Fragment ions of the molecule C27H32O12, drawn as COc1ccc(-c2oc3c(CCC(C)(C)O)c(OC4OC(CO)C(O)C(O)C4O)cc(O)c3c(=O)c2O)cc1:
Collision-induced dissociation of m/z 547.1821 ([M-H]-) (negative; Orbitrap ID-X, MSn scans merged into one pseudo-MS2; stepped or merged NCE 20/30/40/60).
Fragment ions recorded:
(109.030) 8 = C6H5O2-
(123.045) 4
(133.030) 18
(135.045) 6
(163.004) 20
(176.011) 4
(177.019) 45
(179.035) 3
(190.027) 4
(225.055) 5 = C14H9O3-
(253.050) 9 = C15H9O4-
(255.066) 4 = C15H11O4-
(267.066) 4 = C16H11O4-
(269.045) 17 = C15H9O5-
(283.061) 20 = C16H11O5-
(297.040) 25 = C16H9O6-
(311.055) 46 = C17H11O6-
(312.063) 15 = C17H12O6-
(370.105) 57 = C20H18O7-
(385.129) 100 = C21H21O7-
